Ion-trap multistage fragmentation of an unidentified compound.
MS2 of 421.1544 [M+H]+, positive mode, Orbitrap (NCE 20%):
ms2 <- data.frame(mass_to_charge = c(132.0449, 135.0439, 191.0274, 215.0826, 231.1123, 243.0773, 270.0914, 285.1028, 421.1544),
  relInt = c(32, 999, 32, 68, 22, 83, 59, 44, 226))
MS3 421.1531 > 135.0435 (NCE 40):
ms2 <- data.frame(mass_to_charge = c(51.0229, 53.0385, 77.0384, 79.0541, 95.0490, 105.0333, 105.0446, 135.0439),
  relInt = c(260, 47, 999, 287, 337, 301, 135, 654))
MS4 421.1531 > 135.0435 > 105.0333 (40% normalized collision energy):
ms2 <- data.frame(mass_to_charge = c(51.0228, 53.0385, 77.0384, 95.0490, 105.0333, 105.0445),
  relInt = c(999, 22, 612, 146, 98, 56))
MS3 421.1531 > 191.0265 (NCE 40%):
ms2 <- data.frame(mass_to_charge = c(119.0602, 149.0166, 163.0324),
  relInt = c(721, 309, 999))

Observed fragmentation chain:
C19H25N4O5S+ -(C11H18N4O3S)-> C8H7O2+ -(CH2O)-> C7H5O+
formula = C19H24N4O5S
smiles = c12ccc(CNC(=O)C3CCN(S(=O)(=O)c4cn(CC)cn4)CC3)cc1OCO2
name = N-[(2H-1,3-BENZODIOXOL-5-YL)METHYL]-1-[(1-ETHYL-1H-IMIDAZOL-4-YL)SULFONYL]PIPERIDINE-4-CARBOXAMIDE
